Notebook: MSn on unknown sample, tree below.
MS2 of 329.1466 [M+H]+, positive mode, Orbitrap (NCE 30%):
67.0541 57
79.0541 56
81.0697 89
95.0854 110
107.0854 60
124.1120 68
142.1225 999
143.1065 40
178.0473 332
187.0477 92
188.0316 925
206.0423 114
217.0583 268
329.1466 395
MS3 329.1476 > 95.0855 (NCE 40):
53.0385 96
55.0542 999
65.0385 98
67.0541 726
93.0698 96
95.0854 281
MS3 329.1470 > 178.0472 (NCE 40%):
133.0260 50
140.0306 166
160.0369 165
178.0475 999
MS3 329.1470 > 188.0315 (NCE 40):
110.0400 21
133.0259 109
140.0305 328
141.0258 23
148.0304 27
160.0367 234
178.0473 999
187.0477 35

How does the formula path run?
C16H20F3N2O2+ -(C9H9F3N2O2)-> C7H11+
C16H20F3N2O2+ -(C8H15NO)-> C8H5F3NO+
Which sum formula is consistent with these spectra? C16H19F3N2O2
Inferred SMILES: O=C(Cc1cc(C(F)(F)F)ccn1)N1CC(C2CCOCC2)C1
